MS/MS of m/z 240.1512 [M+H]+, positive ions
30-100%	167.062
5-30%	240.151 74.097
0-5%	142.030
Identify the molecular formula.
C12H18FN3O
In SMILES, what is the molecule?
CCN(CC)CCNC(=O)c1ccc(F)cn1
Molecule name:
Melanin probe-1
Instrument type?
Orbitrap ID-X
Which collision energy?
NCE 20
